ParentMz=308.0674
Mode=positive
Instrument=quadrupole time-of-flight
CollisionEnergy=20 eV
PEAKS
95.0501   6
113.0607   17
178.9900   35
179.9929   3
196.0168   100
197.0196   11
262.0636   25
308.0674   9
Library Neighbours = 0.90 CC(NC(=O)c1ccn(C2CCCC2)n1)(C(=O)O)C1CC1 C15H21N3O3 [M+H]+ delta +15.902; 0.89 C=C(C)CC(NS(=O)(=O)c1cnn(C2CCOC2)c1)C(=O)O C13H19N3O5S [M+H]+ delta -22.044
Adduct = [M+H]+
Neutral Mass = 307.0611
Candidate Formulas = C10H14ClF4NO3 (+0.9 ppm), C9H6F5N7 (-1.2 ppm), C14H14NO5P (-2.7 ppm), C15H14ClNO4 (-3.3 ppm); 62 CHNOPSFCl formulas within 10 ppm
Formula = C15H14ClNO4
Smiles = CC(NC(=O)c1oc2ccccc2c1Cl)(C(=O)O)C1CC1
Name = 2-[(3-chloro-1-benzofuran-2-yl)formamido]-2-cyclopropylpropanoic acid
